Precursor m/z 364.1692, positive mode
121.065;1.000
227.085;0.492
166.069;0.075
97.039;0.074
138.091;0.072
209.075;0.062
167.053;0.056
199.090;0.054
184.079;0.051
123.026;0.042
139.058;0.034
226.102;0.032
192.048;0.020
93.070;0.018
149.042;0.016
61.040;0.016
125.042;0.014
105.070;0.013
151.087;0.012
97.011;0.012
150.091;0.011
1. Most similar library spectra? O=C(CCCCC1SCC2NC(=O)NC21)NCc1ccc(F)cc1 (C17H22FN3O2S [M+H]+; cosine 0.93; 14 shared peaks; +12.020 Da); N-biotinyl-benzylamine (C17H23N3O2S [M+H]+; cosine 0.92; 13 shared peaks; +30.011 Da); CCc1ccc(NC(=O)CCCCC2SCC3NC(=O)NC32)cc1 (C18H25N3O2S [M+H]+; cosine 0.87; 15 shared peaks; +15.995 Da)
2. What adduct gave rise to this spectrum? [M+H]+
3. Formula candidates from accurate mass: C9H27FN7O3PS (+0.4 ppm), C18H25N3O3S (+0.7 ppm), C13H26ClN7OS (+3.1 ppm), C12H28Cl2FN5O2 (+4.2 ppm), C20H26ClNO3 (+5.0 ppm); 35 CHNOPSFCl formulas within 5 ppm
4. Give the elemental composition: C18H25N3O3S
5. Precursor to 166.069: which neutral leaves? C9H14N2O3
6. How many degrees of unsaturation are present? 8
7. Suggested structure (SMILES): O=C(CCCCC1SCC2NC(=O)NC21)NCCc1ccc(O)cc1
8. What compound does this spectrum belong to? Biotinyl tyramide
9. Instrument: Orbitrap ID-X
10. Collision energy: NCE 45%
